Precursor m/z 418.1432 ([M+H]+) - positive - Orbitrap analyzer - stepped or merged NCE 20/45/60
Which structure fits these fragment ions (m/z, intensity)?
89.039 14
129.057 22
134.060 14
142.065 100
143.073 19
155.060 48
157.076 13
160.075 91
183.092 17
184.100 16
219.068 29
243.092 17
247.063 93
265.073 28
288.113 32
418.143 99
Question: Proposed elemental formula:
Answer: C23H20ClN5O
Question: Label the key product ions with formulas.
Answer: 288.113 C18H14N3O+; 247.063 C13H12ClN2O+; 155.060 C10H7N2+
Question: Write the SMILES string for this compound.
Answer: Cc1nn(Cc2cccc(C(=O)NN=Cc3cccc4cccnc34)c2)c(C)c1Cl
